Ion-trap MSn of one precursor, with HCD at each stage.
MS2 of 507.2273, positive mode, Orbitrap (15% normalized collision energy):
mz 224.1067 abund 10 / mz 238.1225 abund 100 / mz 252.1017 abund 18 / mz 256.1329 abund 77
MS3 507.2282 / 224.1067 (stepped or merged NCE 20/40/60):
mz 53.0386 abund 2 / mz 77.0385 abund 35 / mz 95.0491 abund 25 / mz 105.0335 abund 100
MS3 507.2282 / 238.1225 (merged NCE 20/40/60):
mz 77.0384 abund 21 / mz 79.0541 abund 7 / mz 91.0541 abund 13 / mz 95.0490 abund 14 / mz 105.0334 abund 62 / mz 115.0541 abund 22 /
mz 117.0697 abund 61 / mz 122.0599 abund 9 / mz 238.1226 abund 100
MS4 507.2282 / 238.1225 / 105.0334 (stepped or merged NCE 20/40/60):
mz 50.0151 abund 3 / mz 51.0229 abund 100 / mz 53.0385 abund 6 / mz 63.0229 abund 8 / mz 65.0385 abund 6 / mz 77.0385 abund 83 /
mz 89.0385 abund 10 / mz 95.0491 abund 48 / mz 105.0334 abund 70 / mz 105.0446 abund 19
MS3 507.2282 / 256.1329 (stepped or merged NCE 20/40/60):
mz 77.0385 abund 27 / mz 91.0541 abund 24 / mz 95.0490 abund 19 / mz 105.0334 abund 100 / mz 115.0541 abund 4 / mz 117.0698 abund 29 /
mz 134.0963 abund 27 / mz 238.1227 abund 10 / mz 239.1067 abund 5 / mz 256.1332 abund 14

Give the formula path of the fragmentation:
C32H31N2O4+, minus C17H17NO3 gives C15H14NO+
C32H31N2O4+, minus C16H15NO3 gives C16H16NO+, minus C9H11N gives C7H5O+
C32H31N2O4+, minus C16H13NO2 gives C16H18NO2+
{"adduct": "[M+H]+", "formula": "C32H30N2O4", "class": "Carboxylic acids and derivatives", "smiles": "O=C(NC(COC(=O)C(Cc1ccccc1)NC(=O)c1ccccc1)Cc1ccccc1)c1ccccc1", "name": "Asperphenamate"}
